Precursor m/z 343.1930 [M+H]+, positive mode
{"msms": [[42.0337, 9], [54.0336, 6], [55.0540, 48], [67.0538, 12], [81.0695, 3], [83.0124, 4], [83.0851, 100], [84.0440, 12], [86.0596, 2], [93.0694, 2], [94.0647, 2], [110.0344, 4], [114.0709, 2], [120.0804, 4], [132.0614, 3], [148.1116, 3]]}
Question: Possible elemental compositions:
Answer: C12H31N4O3PS (+0.8 ppm), C15H28F2O6 (+1.0 ppm), C16H32F2OS2 (-1.6 ppm), C10H26N6O7 (-1.7 ppm), C16H24F2N4O2 (-2.9 ppm); 23 CHNOPSFCl formulas within 5 ppm
Question: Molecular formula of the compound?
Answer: C16H24F2N4O2
Question: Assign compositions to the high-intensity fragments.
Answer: 110.0344 C4H4N3O+; 84.0440 C4H6NO+; 83.0851 C6H11+; 83.0124 C4H3O2+; 67.0538 C5H7+; 55.0540 C4H7+; 54.0336 C3H4N+; 42.0337 C2H4N+
Question: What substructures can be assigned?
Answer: amide, alcohol, piperidine
Question: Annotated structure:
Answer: Cc1c(C(=O)N2CCC(F)(F)C(CO)C2)nnn1CC1CCCC1
Question: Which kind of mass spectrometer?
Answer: Orbitrap ID-X
Question: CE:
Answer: 60% (normalized)
